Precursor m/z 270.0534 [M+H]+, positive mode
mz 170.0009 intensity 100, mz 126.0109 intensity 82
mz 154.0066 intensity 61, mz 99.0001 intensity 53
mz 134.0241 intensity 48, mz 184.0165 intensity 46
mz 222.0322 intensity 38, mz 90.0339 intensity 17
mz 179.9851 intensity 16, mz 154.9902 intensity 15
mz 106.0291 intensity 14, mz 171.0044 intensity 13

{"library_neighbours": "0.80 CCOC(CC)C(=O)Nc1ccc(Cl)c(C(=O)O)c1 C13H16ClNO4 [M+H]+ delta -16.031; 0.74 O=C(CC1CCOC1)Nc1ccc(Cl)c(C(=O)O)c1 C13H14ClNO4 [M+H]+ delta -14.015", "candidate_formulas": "C5H11F4N3O3S (+1.5 ppm), C12H12ClNO4 (+2.4 ppm), C9H14F2NO2PS (+3.8 ppm); 35 CHNOPSFCl formulas within 10 ppm", "formula": "C12H12ClNO4", "fragments": "222.0322 C11H9ClNO2+, 184.0165 C8H7ClNO2+, 179.9851 C8H3ClNO2+, 170.0009 C7H5ClNO2+, 154.0066 C7H5ClNO+, 134.0241 C7H4NO2+, 126.0109 C6H5ClN+, 90.0339 C6H4N+", "smiles": "O=C(O)c1cc(NC(=O)C2CCOC2)ccc1Cl", "name": "2-chloro-5-(oxolane-3-amido)benzoic acid", "instrument": "Bruker timsTOF Pro 2", "collision_energy": "40 eV", "ccs": "163.1"}
